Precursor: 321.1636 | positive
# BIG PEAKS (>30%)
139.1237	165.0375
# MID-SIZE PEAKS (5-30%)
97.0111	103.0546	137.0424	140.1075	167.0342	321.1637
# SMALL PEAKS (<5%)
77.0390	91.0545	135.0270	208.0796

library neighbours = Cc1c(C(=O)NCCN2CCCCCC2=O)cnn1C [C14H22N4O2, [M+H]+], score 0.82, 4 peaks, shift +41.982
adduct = [M+H]+
candidate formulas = C10H24N8S2 (-0.7 ppm), C17H24N2O2S (+1.5 ppm), C14H25FN2O3S (-2.1 ppm); 35 CHNOPSFCl formulas within 10 ppm
formula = C17H24N2O2S
precursor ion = C17H25N2O2S+
fragments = 208.0796 C11H14NOS+; 165.0375 C9H9OS+; 140.1075 C8H14NO+; 139.1237 C8H15N2+; 137.0424 C8H9S+; 135.0270 C8H7S+; 97.0111 C5H5S+
rdbe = 7
groups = amide, lactam, thiophene
smiles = O=C(NCCN1CCCCCC1=O)c1csc2c1CCCC2
instrument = Bruker timsTOF Pro 2
collision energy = stepped 20/40/60 eV
ccs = 180.5
